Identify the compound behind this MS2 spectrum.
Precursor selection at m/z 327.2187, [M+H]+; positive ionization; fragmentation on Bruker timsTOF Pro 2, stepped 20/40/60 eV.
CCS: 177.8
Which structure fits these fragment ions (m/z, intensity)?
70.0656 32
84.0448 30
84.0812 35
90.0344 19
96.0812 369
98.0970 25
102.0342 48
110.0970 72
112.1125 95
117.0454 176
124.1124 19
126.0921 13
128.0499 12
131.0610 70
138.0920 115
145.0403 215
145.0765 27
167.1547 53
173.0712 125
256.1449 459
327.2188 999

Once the [M+H]+ adduct is accounted for, M = 327.2187 - 1.0073 = 326.2114 Da.
Within 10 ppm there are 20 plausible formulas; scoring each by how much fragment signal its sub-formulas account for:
C11H28ClFN8 +1.5 ppm, 49%
C19H26N4O +2.3 ppm, 100%
C9H24F2N10O +3.6 ppm, 63%
C14H26F4N4 +6.3 ppm, 58%
C12H23FN10 +7.1 ppm, 75%
With C19H26N4O, the peak at m/z 126.0921 becomes C7H12NO+; with C12H23FN10 it stays unassigned.
Scoring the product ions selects C19H26N4O (mass error +2.3 ppm, RDBE 9).
Peak-by-peak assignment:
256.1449 C15H18N3O+, loss of pyrrolidine (C4H9N)
173.0712 C10H9N2O+, loss of C9H18N2
145.0403 C8H5N2O+, loss of C11H22N2
138.0920 C8H12NO+, loss of C11H15N3
117.0454 C7H5N2+, loss of C12H22N2O
112.1125 C7H14N+, loss of C12H13N3O
96.0812 C6H10N+, loss of C13H17N3O
Conclusion: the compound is C1CCCN1C1CCN(CCC(=O)Nc2cccc(C#N)c2)CC1, formula C19H26N4O.
